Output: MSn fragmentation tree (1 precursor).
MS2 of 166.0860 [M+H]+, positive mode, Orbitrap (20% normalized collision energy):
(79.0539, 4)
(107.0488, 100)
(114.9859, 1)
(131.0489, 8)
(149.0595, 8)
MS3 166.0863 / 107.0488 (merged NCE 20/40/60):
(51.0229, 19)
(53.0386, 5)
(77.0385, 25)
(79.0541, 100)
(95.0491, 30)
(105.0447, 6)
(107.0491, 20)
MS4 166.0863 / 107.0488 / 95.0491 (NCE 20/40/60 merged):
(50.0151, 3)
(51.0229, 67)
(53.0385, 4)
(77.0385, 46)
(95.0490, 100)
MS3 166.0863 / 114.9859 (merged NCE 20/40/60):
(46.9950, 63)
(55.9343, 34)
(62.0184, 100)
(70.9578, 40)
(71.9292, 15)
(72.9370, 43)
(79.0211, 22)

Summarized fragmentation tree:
C9H12NO2+, minus C2H5NO gives C7H7O+, minus C gives C6H7O+
FORMULA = C9H11NO2
NAME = (s)-3-amino-3-phenylpropionic acid
SMILES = NC(CC(=O)O)c1ccccc1
